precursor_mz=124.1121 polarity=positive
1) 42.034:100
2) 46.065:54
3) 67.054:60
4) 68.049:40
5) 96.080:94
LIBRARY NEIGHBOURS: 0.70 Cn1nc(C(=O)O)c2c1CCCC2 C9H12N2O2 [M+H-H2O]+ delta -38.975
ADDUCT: [M+H-H2O]+
CANDIDATE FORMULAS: C8H15NO (+0.2 ppm)
FORMULA: C8H15NO
NEUTRAL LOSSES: C2H4 (ethylene) to 96.080
RDBE: 2
CLASS: Alkaloids and derivatives / Tropane alkaloids
GROUPS: alcohol, tertiary amine, piperidine, pyrrolidine
SMILES: CN1C2CCC1CC(O)C2
NAME: Tropine
MAIN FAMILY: Solanaceae
INSTRUMENT: Orbitrap ID-X
COLLISION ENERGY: NCE 60%
